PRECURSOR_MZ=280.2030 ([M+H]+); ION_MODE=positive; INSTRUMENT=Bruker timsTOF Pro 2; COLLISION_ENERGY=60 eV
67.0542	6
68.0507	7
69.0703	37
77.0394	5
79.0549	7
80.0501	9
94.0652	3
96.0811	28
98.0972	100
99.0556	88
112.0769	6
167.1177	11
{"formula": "C15H25N3O2", "precursor_ion": "C15H26N3O2+", "fragments": "167.1177 C9H15N2O+; 99.0556 C4H7N2O+; 98.0972 C6H12N+; 96.0811 C6H10N+; 69.0703 C5H9+", "smiles": "CC1(C(=O)N2CCC(CN3CCNC3=O)CC2)CCC1"}
